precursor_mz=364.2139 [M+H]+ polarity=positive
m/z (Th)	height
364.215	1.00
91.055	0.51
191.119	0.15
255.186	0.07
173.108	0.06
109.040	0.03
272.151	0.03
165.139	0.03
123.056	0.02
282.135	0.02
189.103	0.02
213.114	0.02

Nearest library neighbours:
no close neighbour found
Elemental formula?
C21H25N5O
Fragmentation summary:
272.151 C14H18N5O+; 191.119 C11H15N2O+; 173.108 C11H13N2+; 109.040 C5H5N2O+; 91.055 C7H7+
Translate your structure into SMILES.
c1(C(=O)Nc2cnn(Cc3ccccc3)c2)cn(C)nc1C1CCCCC1
Instrument:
Bruker timsTOF Pro 2
Which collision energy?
20/40/60 eV combined
Collision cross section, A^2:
200.2
